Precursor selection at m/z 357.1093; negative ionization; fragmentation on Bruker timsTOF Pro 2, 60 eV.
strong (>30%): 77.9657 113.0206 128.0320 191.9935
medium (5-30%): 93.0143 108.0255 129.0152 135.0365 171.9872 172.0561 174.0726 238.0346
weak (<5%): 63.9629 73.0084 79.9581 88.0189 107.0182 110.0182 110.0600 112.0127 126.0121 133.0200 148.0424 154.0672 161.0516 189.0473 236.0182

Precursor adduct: [M-H]-
Formula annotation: C16H20F2N2O3S
Degree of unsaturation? 7
Structural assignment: O=S(=O)(NC1(C(=O)NCC2CC2)CCCC1)c1cccc(F)c1F
